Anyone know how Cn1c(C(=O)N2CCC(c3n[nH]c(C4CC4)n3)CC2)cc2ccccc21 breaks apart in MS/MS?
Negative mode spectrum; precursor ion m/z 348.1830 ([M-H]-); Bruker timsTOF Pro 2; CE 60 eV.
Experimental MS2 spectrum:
116.053 Th, 4
128.050 Th, 3
130.066 Th, 50
134.072 Th, 14
147.080 Th, 100
162.103 Th, 100
172.085 Th, 3
174.104 Th, 23
CCS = 196.7
